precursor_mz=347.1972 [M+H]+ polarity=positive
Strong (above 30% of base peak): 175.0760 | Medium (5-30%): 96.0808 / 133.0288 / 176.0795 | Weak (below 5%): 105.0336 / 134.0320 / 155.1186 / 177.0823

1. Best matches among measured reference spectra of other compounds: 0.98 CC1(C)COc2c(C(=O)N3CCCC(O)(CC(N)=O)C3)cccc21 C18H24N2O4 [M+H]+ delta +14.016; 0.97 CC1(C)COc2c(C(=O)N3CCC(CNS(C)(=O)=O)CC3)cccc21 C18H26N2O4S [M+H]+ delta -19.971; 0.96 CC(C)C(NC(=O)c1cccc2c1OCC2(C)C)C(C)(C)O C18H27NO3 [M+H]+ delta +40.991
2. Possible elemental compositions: C19H26N2O4 (+1.9 ppm), C16H30ClF3O2 (+3.7 ppm), C9H28Cl2N10 (+6.9 ppm), C18H29F2O2P (+7.5 ppm); 38 CHNOPSFCl formulas within 10 ppm
3. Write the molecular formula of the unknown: C19H26N2O4
4. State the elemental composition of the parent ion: C19H27N2O4+
5. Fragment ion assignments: 175.0760 C11H11O2+; 133.0288 C8H5O2+; 96.0808 C6H10N+
6. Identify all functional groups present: amide; alcohol; benzene ring; piperidine
7. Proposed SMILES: CNC(=O)CC1(O)CCCN(C(=O)c2cccc3c2OCC3(C)C)C1
8. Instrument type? Bruker timsTOF Pro 2
9. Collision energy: 40 eV
10. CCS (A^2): 183.9
